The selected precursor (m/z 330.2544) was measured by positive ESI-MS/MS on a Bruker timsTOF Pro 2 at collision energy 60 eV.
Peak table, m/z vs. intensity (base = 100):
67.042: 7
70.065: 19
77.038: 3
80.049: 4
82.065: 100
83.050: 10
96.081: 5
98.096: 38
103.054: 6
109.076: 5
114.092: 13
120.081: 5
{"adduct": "[M+H]+", "formula": "C20H31N3O", "smiles": "CC1CC1C(=O)NC(CN(C)C1CCN(C)CC1)c1ccccc1"}
